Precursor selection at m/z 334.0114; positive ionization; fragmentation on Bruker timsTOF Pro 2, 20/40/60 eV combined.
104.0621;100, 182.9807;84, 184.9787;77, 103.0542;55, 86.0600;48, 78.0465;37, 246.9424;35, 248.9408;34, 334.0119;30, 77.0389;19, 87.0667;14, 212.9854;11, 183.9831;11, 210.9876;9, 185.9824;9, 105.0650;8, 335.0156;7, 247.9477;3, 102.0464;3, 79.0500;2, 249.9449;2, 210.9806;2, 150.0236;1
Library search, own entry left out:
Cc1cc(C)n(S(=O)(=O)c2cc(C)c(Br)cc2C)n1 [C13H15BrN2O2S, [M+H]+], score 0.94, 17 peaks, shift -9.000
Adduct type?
[M+H]+
Proposed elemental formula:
C12H16BrNO3S
Peak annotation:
246.9424 C8H8BrO2S+, 182.9807 C8H8Br+, 104.0621 C8H8+, 103.0542 C8H7+, 86.0600 C4H8NO+
Are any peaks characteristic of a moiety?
77.0389 = phenyl
Substructures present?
sulfonamide, benzene ring, morpholine, aryl bromide
Candidate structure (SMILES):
Cc1cc(C)c(S(=O)(=O)N2CCOCC2)cc1Br
